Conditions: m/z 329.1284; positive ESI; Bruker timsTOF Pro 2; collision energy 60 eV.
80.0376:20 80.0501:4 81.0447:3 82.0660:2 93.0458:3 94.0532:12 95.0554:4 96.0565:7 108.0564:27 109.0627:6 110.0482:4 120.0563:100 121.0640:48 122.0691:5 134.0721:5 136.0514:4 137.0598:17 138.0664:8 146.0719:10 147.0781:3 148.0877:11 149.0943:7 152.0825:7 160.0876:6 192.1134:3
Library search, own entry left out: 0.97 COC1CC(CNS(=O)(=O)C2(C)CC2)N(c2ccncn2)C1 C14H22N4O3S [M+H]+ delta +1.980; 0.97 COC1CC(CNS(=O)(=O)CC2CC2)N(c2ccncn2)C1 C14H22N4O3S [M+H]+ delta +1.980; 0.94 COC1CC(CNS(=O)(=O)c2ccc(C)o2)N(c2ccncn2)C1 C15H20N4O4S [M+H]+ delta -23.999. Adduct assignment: [M+H]+. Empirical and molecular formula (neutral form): C13H20N4O4S. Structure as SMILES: COC1CC(CNS(=O)(=O)C2COC2)N(c2ccncn2)C1.
